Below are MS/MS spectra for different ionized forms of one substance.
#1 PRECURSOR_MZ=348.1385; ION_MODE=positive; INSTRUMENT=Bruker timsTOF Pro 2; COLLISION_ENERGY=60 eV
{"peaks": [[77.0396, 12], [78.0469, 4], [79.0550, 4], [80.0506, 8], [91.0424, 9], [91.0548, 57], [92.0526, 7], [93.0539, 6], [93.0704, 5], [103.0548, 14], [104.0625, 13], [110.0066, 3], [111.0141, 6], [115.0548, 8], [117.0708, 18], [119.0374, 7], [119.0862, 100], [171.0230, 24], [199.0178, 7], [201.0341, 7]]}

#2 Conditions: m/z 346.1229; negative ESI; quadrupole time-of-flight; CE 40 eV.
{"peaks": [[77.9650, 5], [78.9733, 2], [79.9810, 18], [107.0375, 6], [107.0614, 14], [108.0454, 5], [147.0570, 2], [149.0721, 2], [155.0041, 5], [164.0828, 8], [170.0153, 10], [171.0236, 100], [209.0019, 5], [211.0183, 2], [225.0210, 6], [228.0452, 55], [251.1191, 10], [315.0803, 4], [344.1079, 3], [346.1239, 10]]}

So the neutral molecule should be 347.1312 from 348.1385 as [M+H]+, 347.1302 from 346.1229 as [M-H]-.
formula: C17H21N3O3S
fragments: from the [M-H]- precursor, 251.1191 C16H15N2O-, 225.0210 C8H7N3O3S-, 171.0236 C6H7N2O2S-, 170.0153 C6H6N2O2S-, 79.9810 H2NO2S-
smiles: n1cc(S(N)(=O)=O)cc(C(=O)N(C)Cc2cccc(C)c2C)c1C
